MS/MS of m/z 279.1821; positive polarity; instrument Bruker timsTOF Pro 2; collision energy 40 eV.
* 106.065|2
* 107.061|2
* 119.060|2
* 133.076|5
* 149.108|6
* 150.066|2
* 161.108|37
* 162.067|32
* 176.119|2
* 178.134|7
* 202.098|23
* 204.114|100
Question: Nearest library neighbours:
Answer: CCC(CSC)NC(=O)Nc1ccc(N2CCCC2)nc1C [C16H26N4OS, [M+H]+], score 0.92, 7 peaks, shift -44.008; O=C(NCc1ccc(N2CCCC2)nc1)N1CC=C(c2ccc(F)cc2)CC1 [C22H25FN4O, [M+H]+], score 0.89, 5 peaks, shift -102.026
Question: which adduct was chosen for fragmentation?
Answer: [M+H]+
Question: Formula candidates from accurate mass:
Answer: C14H22N4O2 (+2.0 ppm), C11H23FN4O3 (-2.1 ppm), C14H30OS2 (+3.7 ppm), C12H27N2O3P (-4.0 ppm); 7 CHNOPSFCl formulas within 10 ppm
Question: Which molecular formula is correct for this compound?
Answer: C14H22N4O2
Question: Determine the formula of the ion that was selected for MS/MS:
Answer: C14H23N4O2+
Question: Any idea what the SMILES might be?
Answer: C(=O)(NCc1ccc(N2CCCC2)nc1)NC(C)CO
